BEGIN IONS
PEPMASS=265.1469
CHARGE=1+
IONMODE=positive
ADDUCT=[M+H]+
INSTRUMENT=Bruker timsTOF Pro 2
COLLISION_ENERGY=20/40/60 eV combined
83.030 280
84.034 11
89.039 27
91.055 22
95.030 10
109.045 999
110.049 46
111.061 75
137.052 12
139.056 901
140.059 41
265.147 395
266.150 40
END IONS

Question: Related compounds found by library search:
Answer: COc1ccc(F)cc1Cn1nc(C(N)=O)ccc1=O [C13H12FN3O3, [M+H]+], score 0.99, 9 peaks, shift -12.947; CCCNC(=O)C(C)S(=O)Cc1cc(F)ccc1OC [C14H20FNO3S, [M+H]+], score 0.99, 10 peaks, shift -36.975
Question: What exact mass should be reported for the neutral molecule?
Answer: 264.1386
Question: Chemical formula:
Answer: C13H17FN4O
Question: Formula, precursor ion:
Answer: C13H18FN4O+
Question: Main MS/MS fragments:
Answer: 139.056 C8H8FO+; 111.061 C7H8F+; 109.045 C7H6F+; 83.030 C5H4F+
Question: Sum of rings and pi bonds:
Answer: 7
Question: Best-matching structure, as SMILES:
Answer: COc1ccc(F)cc1CNc1nnc(C(C)C)[nH]1
